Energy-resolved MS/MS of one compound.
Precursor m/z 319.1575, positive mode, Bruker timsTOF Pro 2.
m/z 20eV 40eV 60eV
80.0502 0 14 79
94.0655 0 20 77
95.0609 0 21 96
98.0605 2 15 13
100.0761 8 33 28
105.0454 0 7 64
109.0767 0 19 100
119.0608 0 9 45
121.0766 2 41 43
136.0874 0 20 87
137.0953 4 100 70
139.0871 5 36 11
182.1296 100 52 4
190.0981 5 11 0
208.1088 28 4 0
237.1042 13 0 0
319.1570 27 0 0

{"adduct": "[M+H]+", "fragments": "237.1042 C12H14FN2O2+, 208.1088 C10H14N3O2+, 139.0871 C7H11N2O+, 136.0874 C7H10N3+, 119.0608 C7H7N2+, 100.0761 C5H10NO+, 98.0605 C5H8NO+, 95.0609 C5H7N2+", "formula": "C16H19FN4O2", "smiles": "Cn1cc(C2(C)CN(C(=O)Nc3ccccc3F)CCO2)cn1"}
